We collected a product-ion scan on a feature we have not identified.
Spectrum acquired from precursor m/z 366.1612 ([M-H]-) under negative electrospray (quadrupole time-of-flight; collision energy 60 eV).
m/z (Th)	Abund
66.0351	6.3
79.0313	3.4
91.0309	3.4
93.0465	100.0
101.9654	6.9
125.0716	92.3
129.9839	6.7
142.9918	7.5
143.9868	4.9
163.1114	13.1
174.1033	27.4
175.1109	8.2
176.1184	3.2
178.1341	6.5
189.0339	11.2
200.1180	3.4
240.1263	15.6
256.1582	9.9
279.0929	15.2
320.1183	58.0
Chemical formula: C16H25N5O3S. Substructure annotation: methoxy, aniline nitrogen, sulfonamide, pyrazole. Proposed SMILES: COCCn1cc(S(=O)(=O)Nc2cc(C3CCCCC3)nn2C)cn1.
